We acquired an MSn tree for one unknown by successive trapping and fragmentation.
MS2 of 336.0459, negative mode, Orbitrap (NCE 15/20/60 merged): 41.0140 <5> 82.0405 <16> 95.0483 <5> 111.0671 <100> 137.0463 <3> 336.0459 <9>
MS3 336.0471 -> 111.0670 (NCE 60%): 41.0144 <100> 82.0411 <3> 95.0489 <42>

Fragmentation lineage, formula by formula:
C13H15BrN5O- -(C9H8BrNO)-> C4H7N4-
1. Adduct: [M-H]-
2. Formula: C13H16BrN5O
3. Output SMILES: Cc1nc(CNC(=O)NC(C)c2ccc(Br)cc2)n[nH]1
